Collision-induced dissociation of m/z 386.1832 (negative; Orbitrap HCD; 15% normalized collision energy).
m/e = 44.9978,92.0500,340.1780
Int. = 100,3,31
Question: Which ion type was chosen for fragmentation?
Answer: [M+HCOO]-
Question: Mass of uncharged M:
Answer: 341.1852
Question: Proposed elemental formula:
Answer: C18H23N5O2
Question: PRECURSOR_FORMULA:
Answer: C19H24N5O4-
Question: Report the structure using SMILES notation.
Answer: CCCOc1nccnc1N1CCC(NC(=O)Cc2cccnc2)C1
Question: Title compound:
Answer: N-[1-(3-PROPOXYPYRAZIN-2-YL)PYRROLIDIN-3-YL]-2-(PYRIDIN-3-YL)ACETAMIDE
